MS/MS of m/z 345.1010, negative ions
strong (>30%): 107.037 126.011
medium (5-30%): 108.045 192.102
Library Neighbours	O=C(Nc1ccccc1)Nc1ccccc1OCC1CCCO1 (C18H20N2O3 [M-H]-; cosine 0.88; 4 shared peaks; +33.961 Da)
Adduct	[M-H]-
Neutral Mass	346.1084
Formula	C18H19ClN2O3
Groups	urea, benzene ring, aryl chloride
Smiles	O=C(Nc1ccc(Cl)cc1)Nc1cccc(OCC2CCCO2)c1
Instrument	Orbitrap ID-X
Collision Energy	NCE 60
